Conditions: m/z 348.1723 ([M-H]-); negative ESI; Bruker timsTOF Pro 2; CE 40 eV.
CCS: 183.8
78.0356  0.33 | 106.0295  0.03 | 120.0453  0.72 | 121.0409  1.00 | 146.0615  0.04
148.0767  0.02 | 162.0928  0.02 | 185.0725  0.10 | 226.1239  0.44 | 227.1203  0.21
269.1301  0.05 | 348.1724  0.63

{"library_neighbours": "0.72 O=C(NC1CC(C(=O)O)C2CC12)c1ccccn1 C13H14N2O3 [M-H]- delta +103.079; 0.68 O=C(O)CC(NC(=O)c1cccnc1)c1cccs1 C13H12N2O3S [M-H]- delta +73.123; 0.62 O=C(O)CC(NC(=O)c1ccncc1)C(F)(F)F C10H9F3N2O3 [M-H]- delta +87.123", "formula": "C21H23N3O2", "groups": "amide, benzene ring, pyridine, piperidine", "smiles": "O=C(NC12CCCC1N(C(=O)c1ccccc1)CCC2)c1cccnc1"}
